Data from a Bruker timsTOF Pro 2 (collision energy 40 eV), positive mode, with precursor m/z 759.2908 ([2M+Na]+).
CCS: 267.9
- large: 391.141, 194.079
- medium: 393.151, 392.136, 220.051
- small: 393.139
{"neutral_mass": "368.1503", "fragments": "194.079 C8H13NNaO3+", "formula": "C18H25ClN2O4", "rdbe": "7", "groups": "carboxylic acid, urea, benzene ring, morpholine, aryl chloride", "smiles": "CC(C)CC(CNC(=O)N1CCOC(c2cccc(Cl)c2)C1)C(=O)O", "name": "2-({[2-(3-chlorophenyl)morpholine-4-carbonyl]amino}methyl)-4-methylpentanoic acid"}
